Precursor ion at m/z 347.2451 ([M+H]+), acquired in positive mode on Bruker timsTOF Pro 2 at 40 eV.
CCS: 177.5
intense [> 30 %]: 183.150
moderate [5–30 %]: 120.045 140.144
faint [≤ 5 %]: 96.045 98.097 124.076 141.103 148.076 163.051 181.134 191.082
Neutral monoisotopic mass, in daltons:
346.2369
Possible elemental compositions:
C16H31FN4O3 (-0.6 ppm), C17H35N2O3P (-2.0 ppm), C19H30N4O2 (+2.7 ppm); 16 CHNOPSFCl formulas within 10 ppm
Neutral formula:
C19H30N4O2
Determine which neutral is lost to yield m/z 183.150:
C9H12N2O
Structure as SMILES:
CCCN1CCC(CNC(=O)N2CCC(Oc3cccnc3)C2)CC1
